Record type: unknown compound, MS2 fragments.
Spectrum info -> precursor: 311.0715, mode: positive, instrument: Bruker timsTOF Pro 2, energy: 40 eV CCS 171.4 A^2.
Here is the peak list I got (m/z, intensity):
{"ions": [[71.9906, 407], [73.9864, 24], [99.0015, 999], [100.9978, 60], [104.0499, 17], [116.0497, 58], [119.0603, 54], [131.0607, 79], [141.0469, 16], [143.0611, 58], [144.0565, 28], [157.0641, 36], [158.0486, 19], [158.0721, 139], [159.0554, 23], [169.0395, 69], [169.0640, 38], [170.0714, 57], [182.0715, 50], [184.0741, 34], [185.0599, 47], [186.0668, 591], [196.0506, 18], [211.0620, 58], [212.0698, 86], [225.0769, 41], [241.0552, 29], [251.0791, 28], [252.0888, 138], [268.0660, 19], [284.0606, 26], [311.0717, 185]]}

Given [M+H]+, one obtains M = 311.0715 - 1.0073 = 310.0642 Da.
Candidates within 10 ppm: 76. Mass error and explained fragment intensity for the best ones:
C14H10N6OS +1.8 ppm, 94%
C11H11FN6O2S -1.9 ppm, 95%
C12H15N4O2PS -3.6 ppm, 91%
Rather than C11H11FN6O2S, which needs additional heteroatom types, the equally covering C14H10N6OS is selected (+1.8 ppm, RDBE 13).
My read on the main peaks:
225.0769 C12H9N4O+, loss of C2H2N2S
212.0698 C11H8N4O+, loss of C3H3N2S
211.0620 C11H7N4O+, loss of C3H4N2S
99.0015 C3H3N2S+, loss of C11H8N4O
Rough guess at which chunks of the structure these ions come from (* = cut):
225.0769 *Cn1cnc2c(cnn2-c2ccccc2)c1=O
212.0698 *n1cnc2c(cnn2-c2ccccc2)c1=O
211.0620 *n1cnc2c(cnn2-c2ccccc2)c1=O
99.0015 *Cc1cnsn1
Identified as O=c1c2cnn(-c3ccccc3)c2ncn1Cc1cnsn1 (molecular formula C14H10N6OS).
